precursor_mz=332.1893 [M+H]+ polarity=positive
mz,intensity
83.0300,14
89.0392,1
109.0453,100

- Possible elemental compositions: C15H27FN3O2P (-1.4 ppm), C17H25N5S (-3.2 ppm), C11H24F3N5O3 (-3.3 ppm), C17H22FN5O (+3.6 ppm), C9H26FN7O3S (+5.5 ppm); 22 CHNOPSFCl formulas within 10 ppm
- Elemental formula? C17H22FN5O
- What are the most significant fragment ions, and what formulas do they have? 109.0453 C7H6F+
- The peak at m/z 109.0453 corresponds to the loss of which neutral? C10H17N5O
- SMILES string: Cc1nnnn1CC(=O)N(Cc1ccc(F)cc1)C1CCCCC1
- Instrument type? Bruker timsTOF Pro 2
- Energy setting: 60 eV
- Collision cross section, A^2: 267.4
